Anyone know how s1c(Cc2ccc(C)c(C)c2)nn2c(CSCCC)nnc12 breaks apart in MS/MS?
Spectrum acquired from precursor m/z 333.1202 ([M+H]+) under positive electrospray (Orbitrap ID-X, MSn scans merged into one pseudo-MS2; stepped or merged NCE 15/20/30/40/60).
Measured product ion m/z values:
tall (>30%): m/z 83.9900, 257.0855, 333.1201
medium (5-30%): m/z 56.9792, 119.0853
